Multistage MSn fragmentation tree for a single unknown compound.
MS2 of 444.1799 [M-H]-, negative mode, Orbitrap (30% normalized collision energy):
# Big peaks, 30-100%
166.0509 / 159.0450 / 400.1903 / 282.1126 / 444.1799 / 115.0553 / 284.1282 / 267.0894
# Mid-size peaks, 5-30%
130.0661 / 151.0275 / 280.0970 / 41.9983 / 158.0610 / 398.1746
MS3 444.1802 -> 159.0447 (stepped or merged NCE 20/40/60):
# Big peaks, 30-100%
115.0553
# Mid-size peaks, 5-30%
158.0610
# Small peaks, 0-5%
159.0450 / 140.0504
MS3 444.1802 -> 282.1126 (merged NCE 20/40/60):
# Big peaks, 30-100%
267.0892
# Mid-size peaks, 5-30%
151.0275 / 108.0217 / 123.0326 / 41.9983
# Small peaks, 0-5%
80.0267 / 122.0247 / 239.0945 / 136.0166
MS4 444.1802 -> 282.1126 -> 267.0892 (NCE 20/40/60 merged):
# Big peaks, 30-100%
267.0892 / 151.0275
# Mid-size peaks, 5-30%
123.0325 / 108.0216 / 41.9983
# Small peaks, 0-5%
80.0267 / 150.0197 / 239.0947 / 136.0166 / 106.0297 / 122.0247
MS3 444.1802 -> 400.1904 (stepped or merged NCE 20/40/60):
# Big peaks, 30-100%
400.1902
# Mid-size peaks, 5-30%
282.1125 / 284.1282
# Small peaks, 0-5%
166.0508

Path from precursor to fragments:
C27H26NO5- -(C17H19NO3)-> C10H7O2-
C27H26NO5- -(C10H10O2)-> C17H16NO3- -(CH3)-> C16H13NO3-
C27H26NO5- -(CO2)-> C26H26NO3-
Give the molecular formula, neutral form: C27H27NO5
Structure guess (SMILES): COc1ccc(C(=O)NC2(C(=O)O)Cc3ccccc3C2)cc1OCCc1cccc(C)c1
